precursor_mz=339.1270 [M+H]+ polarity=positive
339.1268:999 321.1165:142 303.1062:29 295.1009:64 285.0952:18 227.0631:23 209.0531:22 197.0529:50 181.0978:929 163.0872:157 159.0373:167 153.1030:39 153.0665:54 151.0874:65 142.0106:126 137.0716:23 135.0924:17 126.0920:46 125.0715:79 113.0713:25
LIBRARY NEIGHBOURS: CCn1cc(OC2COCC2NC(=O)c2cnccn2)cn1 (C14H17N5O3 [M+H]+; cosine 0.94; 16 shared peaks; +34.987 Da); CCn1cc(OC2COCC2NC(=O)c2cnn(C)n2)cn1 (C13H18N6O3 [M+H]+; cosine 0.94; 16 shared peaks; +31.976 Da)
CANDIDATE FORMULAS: C17H20ClFN2O2 (0.0 ppm), C15H16F2N4O3 (+2.0 ppm), C12H23ClN4O3S (+5.3 ppm); 71 CHNOPSFCl formulas within 10 ppm
FORMULA: C15H16F2N4O3
FRAGMENTS: 321.1165 C15H15F2N4O2+, 295.1009 C13H13F2N4O2+, 197.0529 C9H7F2N2O+, 159.0373 C6H5F2N2O+, 142.0106 C6H2F2NO+
NEUTRAL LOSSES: H2O (water) to 321.1165
GROUPS: amide; pyridine; pyrazole; aryl fluoride
NAME: N-[(3S,4S)-4-[(1-ethyl-1H-pyrazol-4-yl)oxy]oxolan-3-yl]-3,5-difluoropyridine-2-carboxamide
SMILES: CCn1cc(OC2COCC2NC(=O)c2ncc(F)cc2F)cn1
INSTRUMENT: Bruker timsTOF Pro 2
COLLISION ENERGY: 20 eV
CCS: 175.0
